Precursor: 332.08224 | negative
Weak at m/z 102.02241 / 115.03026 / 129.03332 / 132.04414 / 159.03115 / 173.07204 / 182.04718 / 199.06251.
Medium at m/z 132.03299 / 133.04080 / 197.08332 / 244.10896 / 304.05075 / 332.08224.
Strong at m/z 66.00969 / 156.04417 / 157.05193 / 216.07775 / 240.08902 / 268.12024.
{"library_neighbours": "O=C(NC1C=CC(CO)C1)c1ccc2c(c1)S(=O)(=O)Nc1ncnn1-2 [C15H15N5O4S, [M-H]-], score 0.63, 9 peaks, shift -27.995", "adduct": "[M-H]-", "formula": "C14H15N5O3S", "smiles": "CC1(NC(=O)c2ccc3c(c2)S(=O)(=O)Nc2ncnn2-3)CCC1", "instrument": "Orbitrap ID-X, MSn scans merged into one pseudo-MS2", "collision_energy": "merged NCE 20/40/45/60"}
